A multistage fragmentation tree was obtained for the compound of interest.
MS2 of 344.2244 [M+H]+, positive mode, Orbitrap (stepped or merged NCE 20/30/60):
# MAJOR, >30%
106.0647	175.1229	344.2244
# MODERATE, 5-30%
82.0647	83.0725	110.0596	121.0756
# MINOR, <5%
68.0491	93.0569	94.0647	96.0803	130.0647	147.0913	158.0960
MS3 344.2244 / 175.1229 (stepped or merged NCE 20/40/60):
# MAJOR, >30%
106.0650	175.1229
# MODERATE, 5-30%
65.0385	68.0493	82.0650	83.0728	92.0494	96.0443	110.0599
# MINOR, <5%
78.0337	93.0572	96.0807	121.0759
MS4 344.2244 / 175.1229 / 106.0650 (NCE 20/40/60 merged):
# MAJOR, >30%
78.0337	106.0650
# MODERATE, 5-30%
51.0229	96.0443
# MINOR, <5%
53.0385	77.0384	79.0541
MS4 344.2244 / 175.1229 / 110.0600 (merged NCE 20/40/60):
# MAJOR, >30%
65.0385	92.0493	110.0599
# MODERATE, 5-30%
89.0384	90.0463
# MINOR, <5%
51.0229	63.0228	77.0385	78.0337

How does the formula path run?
C19H27FN5+, minus C8H12FN3 gives C11H15N2+, minus C4H7N gives C7H8N+
formula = C19H26FN5
smiles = CC(C)c1ncnc(N(C)C2CCCN(Cc3ccccn3)C2)c1F
